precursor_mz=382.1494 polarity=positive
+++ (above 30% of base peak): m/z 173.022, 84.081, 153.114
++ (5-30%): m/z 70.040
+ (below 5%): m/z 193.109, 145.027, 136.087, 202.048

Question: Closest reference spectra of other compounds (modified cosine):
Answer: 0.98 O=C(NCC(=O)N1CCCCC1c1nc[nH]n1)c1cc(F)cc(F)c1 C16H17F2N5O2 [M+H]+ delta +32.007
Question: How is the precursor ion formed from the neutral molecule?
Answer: [M+H]+
Question: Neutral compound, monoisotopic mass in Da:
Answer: 381.1413
Question: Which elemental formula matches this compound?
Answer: C17H18F3N5O2
Question: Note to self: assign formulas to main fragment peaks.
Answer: 193.109 C9H13N4O+, 173.022 C8H4F3O+, 145.027 C7H4F3+, 136.087 C7H10N3+, 84.081 C5H10N+, 70.040 C2H4N3+
Question: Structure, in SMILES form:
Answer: O=C(NCC(=O)N1CCCCC1c1nc[nH]n1)c1ccc(C(F)(F)F)cc1
Question: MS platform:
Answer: Bruker timsTOF Pro 2
Question: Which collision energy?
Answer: 40 eV
Question: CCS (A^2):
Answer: 189.7
